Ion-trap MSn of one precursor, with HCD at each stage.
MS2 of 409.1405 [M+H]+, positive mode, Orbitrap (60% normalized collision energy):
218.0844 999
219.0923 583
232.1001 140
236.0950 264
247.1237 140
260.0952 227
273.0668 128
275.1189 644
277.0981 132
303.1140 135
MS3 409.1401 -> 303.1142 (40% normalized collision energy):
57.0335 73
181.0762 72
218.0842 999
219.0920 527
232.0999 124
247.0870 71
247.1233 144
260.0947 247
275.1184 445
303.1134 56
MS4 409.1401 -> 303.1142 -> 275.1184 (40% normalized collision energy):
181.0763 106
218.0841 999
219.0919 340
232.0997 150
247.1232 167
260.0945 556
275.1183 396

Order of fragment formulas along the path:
C22H21N2O6+ -(C3H6O4)-> C19H15N2O2+ -(CO)-> C18H15N2O+
Q: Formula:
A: C22H20N2O6
Q: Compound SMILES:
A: CCC1(O)C(=O)OCc2c1cc1n(c2=O)C(OCCO)c2cc3ccccc3nc2-1
